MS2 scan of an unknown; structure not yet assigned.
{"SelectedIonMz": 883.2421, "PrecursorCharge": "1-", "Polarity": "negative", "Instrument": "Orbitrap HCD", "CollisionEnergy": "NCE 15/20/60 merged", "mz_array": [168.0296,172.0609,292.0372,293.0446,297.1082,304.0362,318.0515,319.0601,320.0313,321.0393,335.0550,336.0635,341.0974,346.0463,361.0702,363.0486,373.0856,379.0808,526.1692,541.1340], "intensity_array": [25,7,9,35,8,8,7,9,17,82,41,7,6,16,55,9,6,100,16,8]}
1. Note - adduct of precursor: [M-H]-
2. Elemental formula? C41H44N2O20
3. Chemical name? Daun02
4. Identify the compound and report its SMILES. C(O)C1OC(Oc2ccc(COC(=O)NC3CC(OC4CC(O)(C(C)=O)Cc5c(O)c6c(c(O)c54)C(=O)c4c(OC)cccc4C6=O)OC(C)C3O)cc2[N+](=O)[O-])C(O)C(O)C1O
